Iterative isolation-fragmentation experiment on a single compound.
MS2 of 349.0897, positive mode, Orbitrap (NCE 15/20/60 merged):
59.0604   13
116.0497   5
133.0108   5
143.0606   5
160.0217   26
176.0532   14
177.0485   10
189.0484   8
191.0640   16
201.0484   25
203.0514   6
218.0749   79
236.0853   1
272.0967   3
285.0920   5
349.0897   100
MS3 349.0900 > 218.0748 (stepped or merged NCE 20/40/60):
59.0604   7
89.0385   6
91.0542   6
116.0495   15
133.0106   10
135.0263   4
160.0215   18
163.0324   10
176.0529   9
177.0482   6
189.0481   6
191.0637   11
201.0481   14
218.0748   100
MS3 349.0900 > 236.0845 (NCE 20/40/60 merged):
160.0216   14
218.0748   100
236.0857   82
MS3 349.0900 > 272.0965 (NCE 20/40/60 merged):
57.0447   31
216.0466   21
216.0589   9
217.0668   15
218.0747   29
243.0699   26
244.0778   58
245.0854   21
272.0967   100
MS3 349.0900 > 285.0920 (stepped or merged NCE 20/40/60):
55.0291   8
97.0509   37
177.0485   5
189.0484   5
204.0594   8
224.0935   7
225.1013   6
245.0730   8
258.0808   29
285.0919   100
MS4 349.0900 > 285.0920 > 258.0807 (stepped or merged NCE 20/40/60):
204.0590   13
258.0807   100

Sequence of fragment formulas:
C14H17N6OS2+ -(C3H5N3OS)-> C11H12N3S+
C14H17N6OS2+ -(CH3NOS)-> C13H14N5S+
C14H17N6OS2+ -(CH4OS)-> C13H13N6S+ -(CHN)-> C12H12N5S+
Adduct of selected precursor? [M+H]+. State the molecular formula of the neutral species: C14H16N6OS2. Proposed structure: c1nnc([S+](C)[O-])n1Cc1nc(N)c2c3c(sc2n1)CCCC3.
